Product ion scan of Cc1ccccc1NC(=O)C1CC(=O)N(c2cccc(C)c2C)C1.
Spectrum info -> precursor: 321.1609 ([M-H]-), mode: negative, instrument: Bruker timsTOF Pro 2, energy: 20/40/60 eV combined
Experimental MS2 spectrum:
106.066: 6 <C7H8N->
116.050: 2 <C8H6N->
142.066: 10 <C10H8N->
156.082: 4 <C11H10N->
160.077: 29 <C10H10NO->
174.093: 4 <C11H12NO->
188.072: 100 <C11H10NO2->
202.087: 6 <C12H12NO2->
321.161: 24 <C20H21N2O2->
